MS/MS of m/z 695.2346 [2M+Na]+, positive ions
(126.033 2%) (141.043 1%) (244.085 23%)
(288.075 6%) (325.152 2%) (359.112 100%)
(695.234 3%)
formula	C18H16N4O3
fragments	359.112 C18H16N4NaO3+, 244.085 C14H11N3Na+
smiles	CN(CC(=O)O)C(=O)c1nc(-c2ccccc2)n(-c2ccccc2)n1
instrument	Bruker timsTOF Pro 2
collision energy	20/40/60 eV combined
ccs	257.0
